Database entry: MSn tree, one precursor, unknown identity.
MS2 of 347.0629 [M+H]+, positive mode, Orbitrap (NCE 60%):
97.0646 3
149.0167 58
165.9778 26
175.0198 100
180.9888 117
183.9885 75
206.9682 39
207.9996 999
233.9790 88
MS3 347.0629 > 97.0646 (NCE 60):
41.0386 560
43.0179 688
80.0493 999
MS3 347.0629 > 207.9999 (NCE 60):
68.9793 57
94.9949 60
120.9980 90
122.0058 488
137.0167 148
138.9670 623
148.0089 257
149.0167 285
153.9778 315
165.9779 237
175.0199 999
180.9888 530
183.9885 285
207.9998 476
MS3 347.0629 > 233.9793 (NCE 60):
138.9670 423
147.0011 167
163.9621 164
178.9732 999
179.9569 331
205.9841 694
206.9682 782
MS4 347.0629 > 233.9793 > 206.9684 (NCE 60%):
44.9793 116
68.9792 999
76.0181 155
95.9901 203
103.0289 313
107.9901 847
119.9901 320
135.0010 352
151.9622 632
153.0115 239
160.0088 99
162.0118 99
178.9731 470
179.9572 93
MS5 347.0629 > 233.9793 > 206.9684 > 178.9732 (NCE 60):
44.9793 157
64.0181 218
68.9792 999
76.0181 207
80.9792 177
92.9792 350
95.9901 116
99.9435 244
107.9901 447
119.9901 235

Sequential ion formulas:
C15H15N4O2S2+ -(C9H6N4OS2)-> C6H9O+
C15H15N4O2S2+ -(C7H9NO2)-> C8H6N3S2+
C15H15N4O2S2+ -(C6H11NO)-> C9H4N3OS2+ -(CHN)-> C8H3N2OS2+ -(CO)-> C7H3N2S2+
Empirical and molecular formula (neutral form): C15H14N4O2S2
Give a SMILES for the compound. C=CC1OCCC1NC(=O)Nc1nc2ccc3scnc3c2s1
